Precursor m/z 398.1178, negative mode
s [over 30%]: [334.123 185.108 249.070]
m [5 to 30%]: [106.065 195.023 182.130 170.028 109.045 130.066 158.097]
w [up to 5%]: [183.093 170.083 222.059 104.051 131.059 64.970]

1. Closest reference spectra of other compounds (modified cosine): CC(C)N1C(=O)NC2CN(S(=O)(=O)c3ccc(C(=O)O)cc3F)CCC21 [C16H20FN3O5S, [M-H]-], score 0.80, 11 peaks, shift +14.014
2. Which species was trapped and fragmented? [M-H]-
3. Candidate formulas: C18H15F2N7O2 (-1.1 ppm), C14H27Cl2N5O2S (-2.9 ppm), C17H22FN3O5S (-3.4 ppm), C15H27FNO6PS (-7.5 ppm), C21H19F2N3OS (+8.5 ppm); 146 CHNOPSFCl formulas within 10 ppm
4. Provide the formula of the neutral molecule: C17H22FN3O5S
5. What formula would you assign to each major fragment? 334.123 C16H20N3O3S-; 249.070 C12H13N2O2S-; 182.130 C9H16N3O-; 170.028 C7H8NO2S-; 106.065 C7H8N-
6. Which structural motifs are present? carboxylic acid; sulfonamide; urea; benzene ring; piperidine; aryl fluoride
7. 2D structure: Cc1cc(C(=O)O)c(F)c(S(=O)(=O)N2CCC3C(C2)NC(=O)N3C(C)C)c1
8. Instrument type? Bruker timsTOF Pro 2
9. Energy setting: 20/40/60 eV combined
10. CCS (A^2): 208.3
